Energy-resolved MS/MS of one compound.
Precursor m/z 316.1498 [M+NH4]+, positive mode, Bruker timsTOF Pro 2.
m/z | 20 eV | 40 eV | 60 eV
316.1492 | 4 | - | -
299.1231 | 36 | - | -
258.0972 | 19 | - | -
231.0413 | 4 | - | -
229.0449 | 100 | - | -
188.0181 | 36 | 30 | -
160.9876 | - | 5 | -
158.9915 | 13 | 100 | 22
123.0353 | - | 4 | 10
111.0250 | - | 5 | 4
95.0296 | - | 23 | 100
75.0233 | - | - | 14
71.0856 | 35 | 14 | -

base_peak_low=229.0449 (C9H10FN2O2S+); base_peak_high=95.0296 (C6H4F+)
1. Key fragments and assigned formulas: 299.1231 C14H20FN2O2S+; 258.0972 C12H17FNO2S+; 229.0449 C9H10FN2O2S+; 188.0181 C7H7FNO2S+; 158.9915 C6H4FO2S+; 95.0296 C6H4F+; 75.0233 C6H3+; 71.0856 C5H11+
2. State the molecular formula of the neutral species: C14H19FN2O2S
3. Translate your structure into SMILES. CC(C)(C)CN(CCC#N)S(=O)(=O)c1ccccc1F
